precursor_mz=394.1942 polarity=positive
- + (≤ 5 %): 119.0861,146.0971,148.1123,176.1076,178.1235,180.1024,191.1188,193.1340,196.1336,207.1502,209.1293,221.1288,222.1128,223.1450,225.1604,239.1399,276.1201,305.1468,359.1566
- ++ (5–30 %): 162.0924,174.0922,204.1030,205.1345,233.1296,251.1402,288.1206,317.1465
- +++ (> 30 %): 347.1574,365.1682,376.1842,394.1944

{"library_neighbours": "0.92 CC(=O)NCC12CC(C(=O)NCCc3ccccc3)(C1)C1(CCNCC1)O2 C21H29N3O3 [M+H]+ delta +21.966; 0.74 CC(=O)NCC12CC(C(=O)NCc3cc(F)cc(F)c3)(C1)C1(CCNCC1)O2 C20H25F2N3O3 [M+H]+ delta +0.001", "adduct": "[M+H]+", "formula": "C20H25F2N3O3", "fragments": "376.1842 C20H24F2N3O2+, 365.1682 C19H23F2N2O3+, 347.1574 C19H21F2N2O2+, 288.1206 C17H16F2NO+, 251.1402 C13H19N2O3+", "smiles": "CC(=O)NCC12CC(C(=O)NCc3cccc(F)c3F)(C1)C1(CCNCC1)O2", "instrument": "Bruker timsTOF Pro 2", "collision_energy": "20 eV", "ccs": "193.9"}
